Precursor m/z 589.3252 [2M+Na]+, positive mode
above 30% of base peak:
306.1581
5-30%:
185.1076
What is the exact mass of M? 283.1685. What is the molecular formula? C17H21N3O. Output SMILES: O=C(Cn1cccn1)N1CCCC1CCc1ccccc1. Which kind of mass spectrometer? Bruker timsTOF Pro 2. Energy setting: 60 eV. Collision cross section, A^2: 240.9.
